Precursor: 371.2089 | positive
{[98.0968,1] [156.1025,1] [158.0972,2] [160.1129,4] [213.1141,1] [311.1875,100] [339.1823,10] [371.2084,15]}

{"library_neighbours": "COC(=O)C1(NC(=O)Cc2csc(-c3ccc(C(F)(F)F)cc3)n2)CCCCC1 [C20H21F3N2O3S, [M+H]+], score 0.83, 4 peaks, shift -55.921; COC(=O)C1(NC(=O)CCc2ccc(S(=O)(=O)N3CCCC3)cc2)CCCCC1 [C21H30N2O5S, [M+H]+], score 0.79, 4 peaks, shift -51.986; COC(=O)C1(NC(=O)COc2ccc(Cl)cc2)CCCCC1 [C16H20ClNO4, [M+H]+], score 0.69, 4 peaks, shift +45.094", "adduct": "[M+H]+", "formula": "C20H26N4O3", "fragments": "339.1823 C19H23N4O2+, 311.1875 C18H23N4O+", "groups": "ester; amide; methoxy; benzene ring", "smiles": "COC(=O)C1(NC(=O)Cc2nnn(-c3ccc(C)cc3)c2C)CCCCC1", "instrument": "Bruker timsTOF Pro 2", "collision_energy": "20 eV", "ccs": "196.8"}
